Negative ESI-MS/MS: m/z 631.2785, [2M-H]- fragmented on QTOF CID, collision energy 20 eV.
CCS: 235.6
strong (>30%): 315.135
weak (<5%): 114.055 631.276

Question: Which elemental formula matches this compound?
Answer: C17H20N2O4
Question: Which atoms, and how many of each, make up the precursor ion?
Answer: C34H39N4O8-
Question: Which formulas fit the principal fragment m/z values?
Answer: 315.135 C17H19N2O4-
Question: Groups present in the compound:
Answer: carboxylic acid; amide; lactam; benzene ring; pyrrolidine
Question: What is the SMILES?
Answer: O=C(O)C1CCN(C(=O)Cc2ccc(N3CCCC3=O)cc2)C1
